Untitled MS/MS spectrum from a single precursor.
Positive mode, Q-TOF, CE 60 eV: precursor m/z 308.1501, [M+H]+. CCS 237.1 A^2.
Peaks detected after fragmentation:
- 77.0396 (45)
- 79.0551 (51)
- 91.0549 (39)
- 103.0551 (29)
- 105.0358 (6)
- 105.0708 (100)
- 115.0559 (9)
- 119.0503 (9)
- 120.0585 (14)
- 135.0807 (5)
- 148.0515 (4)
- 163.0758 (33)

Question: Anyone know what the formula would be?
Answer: C16H21NO5
Question: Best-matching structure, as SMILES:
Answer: Cc1cc(C(=O)N2CCOCC2CC(=O)O)cc(C)c1OC
